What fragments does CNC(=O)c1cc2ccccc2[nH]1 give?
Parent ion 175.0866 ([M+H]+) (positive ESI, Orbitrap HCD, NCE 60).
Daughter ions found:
58.0285 (100) 86.0032 (11) 89.0382 (38) 91.0539 (79) 116.0492 (14) 117.0569 (10) 118.0648 (79) 144.0441 (10)
